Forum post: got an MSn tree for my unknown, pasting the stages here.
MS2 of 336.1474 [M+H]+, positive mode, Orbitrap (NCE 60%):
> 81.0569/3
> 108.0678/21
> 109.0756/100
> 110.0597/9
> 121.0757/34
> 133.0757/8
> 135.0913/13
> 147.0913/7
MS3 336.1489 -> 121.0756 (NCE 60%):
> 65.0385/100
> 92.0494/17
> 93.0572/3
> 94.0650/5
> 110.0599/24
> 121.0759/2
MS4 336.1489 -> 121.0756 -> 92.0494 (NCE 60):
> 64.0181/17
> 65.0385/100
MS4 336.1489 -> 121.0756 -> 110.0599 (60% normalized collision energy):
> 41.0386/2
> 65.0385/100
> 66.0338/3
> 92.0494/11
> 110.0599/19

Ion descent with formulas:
C15H22N5O2S+ -(C8H13N3O2S)-> C7H9N2+ -(CH3N)-> C6H6N+
Proposed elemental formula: C15H21N5O2S
Annotated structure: Cc1ccnc(N2CCN(S(=O)(=O)c3c(C)cnn3C)CC2)c1
